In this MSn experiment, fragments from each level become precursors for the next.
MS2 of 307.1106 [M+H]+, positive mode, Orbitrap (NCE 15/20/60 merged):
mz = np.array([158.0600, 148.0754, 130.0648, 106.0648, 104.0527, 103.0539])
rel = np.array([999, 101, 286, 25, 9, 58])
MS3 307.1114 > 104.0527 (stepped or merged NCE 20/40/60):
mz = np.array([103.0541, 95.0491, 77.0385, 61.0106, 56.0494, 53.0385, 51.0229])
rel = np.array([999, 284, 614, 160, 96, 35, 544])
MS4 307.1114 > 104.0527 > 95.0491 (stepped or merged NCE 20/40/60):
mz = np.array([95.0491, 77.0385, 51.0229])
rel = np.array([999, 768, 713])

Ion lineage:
C15H19N2O3S+ -(C11H9NO3)-> C4H10NS+
FORMULA: C15H18N2O3S
CLASS: Carboxylic acids and derivatives
SMILES: CSCCC(NC(=O)c1ccc2ccn(C)c2c1)C(=O)O
NAME: EiM08-36790
